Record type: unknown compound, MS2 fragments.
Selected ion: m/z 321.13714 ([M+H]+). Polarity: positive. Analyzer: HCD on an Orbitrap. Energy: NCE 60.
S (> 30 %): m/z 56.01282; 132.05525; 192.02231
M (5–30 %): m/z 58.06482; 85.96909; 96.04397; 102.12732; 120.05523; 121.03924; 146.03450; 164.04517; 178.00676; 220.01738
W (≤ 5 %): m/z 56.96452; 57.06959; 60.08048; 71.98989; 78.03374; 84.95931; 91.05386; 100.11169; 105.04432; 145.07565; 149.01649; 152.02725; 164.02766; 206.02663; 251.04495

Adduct [M+H]+ -> M = 321.13714 - 1.0073 = 320.1299 Da
5 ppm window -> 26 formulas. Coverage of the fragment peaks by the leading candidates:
C12H18F2N4O4 +0.8 ppm, 73%
C15H20N4O2S -2.6 ppm, 98%
C15H17FN4O3 +4.4 ppm, 62%
Fragment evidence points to C15H20N4O2S; deviation -2.6 ppm, 8 rings plus double bonds.
The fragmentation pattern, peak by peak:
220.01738 C9H6N3O2S+, loss of C6H15N
192.02231 C8H6N3OS+, loss of C7H15NO
146.03450 C7H4N3O+, loss of C8H17NOS
120.05523 C6H6N3+, loss of C9H15NO2S
96.04397 C5H6NO+, loss of C10H15N3OS
Structure: CC(C)N(C(=O)CSc1nc(=O)n2ccccc2n1)C(C)C (C15H20N4O2S).
